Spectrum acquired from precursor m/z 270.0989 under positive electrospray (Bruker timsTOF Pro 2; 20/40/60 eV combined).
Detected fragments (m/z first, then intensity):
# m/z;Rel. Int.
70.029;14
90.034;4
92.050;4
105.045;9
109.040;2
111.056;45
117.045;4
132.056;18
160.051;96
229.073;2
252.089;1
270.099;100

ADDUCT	[M+H]+
FORMULA	C13H11N5O2
SMILES	COc1cc(C(=O)Nc2nc3ccccc3[nH]2)ncn1
NAME	N-(1H-1,3-benzodiazol-2-yl)-6-methoxypyrimidine-4-carboxamide
